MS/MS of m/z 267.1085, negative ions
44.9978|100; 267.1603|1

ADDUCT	[M+HCOO]-
FORMULA	C9H18O6
CLASS	Carbohydrates and carbohydrate conjugates
SMILES	CC(C)OC1OC(CO)C(O)C(O)C1O
NAME	Isopropyl beta-d-glucopyranoside
INSTRUMENT	Orbitrap ID-X
COLLISION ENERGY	NCE 20
